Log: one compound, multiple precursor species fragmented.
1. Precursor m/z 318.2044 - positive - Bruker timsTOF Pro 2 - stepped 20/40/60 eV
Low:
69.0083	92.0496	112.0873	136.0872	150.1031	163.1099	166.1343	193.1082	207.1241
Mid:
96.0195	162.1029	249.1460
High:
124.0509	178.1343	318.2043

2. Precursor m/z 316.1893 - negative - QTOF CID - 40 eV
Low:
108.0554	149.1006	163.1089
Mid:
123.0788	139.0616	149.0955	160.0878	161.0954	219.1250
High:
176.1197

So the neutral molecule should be 317.1971 from 318.2044 as [M+H]+; 317.1966 from 316.1893 as [M-H]-.
Question: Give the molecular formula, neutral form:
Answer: C15H23N7O
Question: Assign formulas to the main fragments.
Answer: from the [M-H]- precursor, 219.1250 C11H15N4O-; 176.1197 C10H14N3-; 160.0878 C9H10N3-; 139.0616 C5H7N4O-
Question: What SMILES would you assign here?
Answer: CCn1ncc(C(=O)N2CCCCC2c2n[nH]c(C(C)C)n2)n1
